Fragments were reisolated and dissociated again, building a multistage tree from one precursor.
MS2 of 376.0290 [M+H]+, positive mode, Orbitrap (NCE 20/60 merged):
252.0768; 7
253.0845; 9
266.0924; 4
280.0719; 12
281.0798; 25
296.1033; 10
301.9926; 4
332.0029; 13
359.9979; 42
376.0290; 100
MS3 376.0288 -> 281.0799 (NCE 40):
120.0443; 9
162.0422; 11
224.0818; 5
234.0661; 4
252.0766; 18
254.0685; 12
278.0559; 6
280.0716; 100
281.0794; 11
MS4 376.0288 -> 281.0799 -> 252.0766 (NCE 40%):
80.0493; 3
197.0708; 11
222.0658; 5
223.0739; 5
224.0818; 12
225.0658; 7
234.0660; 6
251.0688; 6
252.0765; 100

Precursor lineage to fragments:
C16H15BrN3O3+ -(CH4Br)-> C15H11N3O3+ -(CHO)-> C14H10N3O2+
Formula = C16H14BrN3O3
Class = Organoheterocyclic compounds > Diazanaphthalenes > Benzodiazines
Smiles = COc1cc2ncnc(Nc3ccc(O)c(Br)c3)c2cc1OC
Name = WHI-P154
